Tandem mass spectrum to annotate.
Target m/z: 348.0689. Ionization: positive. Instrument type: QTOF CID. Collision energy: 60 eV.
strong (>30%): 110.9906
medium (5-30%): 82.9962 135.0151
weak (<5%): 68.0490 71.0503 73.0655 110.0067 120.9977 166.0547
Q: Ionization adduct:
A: [M+H]+
Q: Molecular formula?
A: C12H17N3O5S2
Q: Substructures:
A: methoxy; sulfonamide; thiophene
Q: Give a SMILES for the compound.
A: COCC(COC)S(=O)(=O)NCc1noc(-c2cccs2)n1
